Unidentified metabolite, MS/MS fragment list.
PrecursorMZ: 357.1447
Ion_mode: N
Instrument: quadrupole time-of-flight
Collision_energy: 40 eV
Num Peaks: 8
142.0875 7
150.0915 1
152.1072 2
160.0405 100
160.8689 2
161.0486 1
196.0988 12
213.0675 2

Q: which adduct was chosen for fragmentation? [M-H]-. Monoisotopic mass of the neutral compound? 358.1529. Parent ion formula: C19H21N2O5-. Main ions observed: 196.0988 C10H14NO3-; 160.0405 C9H6NO2-; 142.0875 C7H12NO2-. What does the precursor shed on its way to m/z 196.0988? C9H7NO2. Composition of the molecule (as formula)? C19H22N2O5. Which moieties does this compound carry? carboxylic acid; amide; imide; benzene ring. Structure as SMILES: O=C(O)C1(NC(=O)CCN2C(=O)c3ccc(C)cc3C2=O)CCCCC1.
